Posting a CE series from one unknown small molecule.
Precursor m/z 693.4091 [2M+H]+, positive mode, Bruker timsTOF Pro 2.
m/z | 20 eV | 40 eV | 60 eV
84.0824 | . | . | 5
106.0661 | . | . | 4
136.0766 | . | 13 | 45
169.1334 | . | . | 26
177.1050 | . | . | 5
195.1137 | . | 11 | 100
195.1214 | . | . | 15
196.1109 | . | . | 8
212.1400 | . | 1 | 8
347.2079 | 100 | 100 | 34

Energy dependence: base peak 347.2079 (C18H27N4O3+) at low CE -> 195.1137 (C10H15N2O2+) at high CE.
{"fragments": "347.2079 C18H27N4O3+, 195.1137 C10H15N2O2+, 169.1334 C9H17N2O+, 136.0766 C8H10NO+", "formula": "C18H26N4O3", "smiles": "COc1cnccc1C(C)NC(=O)N1CCC(N2CCCC2=O)CC1"}
